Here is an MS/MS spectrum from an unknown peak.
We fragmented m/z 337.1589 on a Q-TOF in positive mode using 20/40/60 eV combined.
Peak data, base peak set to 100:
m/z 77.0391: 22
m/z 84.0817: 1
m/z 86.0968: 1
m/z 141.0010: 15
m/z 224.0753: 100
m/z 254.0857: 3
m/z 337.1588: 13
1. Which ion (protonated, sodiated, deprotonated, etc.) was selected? [M+H]+
2. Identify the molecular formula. C17H24N2O3S
3. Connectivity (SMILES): O=C(C1CCCCN1S(=O)(=O)c1ccccc1)N1CCCCC1
4. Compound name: 1-(benzenesulfonyl)-2-(piperidine-1-carbonyl)piperidine
